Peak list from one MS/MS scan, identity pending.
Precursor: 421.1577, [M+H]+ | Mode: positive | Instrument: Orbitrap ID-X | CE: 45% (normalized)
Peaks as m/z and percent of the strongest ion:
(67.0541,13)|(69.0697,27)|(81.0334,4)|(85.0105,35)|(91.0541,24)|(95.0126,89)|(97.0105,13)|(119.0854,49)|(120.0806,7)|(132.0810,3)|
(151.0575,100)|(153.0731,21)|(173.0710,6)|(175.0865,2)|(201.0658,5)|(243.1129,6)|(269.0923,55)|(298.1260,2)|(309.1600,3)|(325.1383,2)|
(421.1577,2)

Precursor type [M+H]+; M(neutral) = 421.1577 - 1.0073 = 420.1504 Da.
How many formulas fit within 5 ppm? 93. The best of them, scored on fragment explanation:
C14H22F2N8O3S +0.1 ppm, 100%
C24H24N2O3S -0.8 ppm, 100%
C15H26FN6O3PS -1.1 ppm, 100%
C20H28F3O2PS +1.1 ppm, 96%
C16H26ClFN6O2S -1.5 ppm, 98%
Tied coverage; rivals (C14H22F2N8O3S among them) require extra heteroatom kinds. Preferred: C24H24N2O3S, -0.8 ppm, RDBE 14.
Which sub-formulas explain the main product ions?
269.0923 C15H13N2O3+, loss of C9H12S
151.0575 C9H11S+, loss of C15H14N2O3
119.0854 C9H11+, loss of C15H14N2O3S
95.0126 C5H3O2+, loss of C19H22N2OS
91.0541 C7H7+, loss of C17H18N2O3S; benzyl/tropylium
85.0105 C4H5S+, loss of C20H20N2O3
69.0697 C5H9+, loss of C19H16N2O3S
Fragments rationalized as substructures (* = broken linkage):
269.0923 *C(=O)Nc1ccc2c(c1)CN(C(=O)c1ccco1)CC2
151.0575 *C1(c2cccs2)CCCC1
95.0126 *C(=O)c1ccco1
85.0105 *c1cccs1
Structure: O=C(c1ccco1)N1CCc2ccc(NC(=O)C3(c4cccs4)CCCC3)cc2C1 (C24H24N2O3S).
